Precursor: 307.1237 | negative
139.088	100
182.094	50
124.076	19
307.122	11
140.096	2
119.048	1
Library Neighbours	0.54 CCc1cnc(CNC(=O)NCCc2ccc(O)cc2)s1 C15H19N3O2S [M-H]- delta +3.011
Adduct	[M-H]-
Candidate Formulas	C14H20N4O2S (+0.9 ppm), C13H22ClFN2O3 (+2.2 ppm), C19H17FN2O (-4.9 ppm), C13H24O6S (+5.2 ppm), C15H21N2O3P (+6.5 ppm); 33 CHNOPSFCl formulas within 10 ppm
Formula	C14H20N4O2S
Fragments	182.094 C8H12N3O2-, 139.088 C7H11N2O-, 124.076 C7H10NO-
Smiles	CC(CNC(=O)Nc1cc(C(C)(C)C)on1)c1nccs1
Instrument	Bruker timsTOF Pro 2
Collision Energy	20/40/60 eV combined
Ccs	195.8
